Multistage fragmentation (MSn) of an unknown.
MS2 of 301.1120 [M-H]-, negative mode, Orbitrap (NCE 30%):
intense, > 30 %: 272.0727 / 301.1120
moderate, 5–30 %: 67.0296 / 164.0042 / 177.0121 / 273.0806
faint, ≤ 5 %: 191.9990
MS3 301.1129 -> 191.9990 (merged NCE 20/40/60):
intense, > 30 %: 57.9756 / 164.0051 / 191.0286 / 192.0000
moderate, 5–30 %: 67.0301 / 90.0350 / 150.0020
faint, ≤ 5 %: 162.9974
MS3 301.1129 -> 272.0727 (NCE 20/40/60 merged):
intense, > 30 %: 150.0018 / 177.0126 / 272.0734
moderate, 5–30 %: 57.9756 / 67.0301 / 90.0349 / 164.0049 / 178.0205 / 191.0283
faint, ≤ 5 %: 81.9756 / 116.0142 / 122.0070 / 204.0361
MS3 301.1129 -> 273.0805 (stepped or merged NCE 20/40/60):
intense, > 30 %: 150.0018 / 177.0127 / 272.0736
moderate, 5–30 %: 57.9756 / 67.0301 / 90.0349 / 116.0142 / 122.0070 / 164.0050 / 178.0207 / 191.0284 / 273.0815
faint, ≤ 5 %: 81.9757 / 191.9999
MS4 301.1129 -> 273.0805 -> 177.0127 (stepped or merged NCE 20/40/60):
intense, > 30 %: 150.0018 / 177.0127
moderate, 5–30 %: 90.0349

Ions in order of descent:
C15H17N4OS- -(C2H5)-> C13H12N4OS-
C15H17N4OS- -(C2H4)-> C13H13N4OS- -(C5H8N2)-> C8H5N2OS-
formula: C15H18N4OS
smiles: CCOc1cccc2sc(NCCCn3ccnc3)nc12
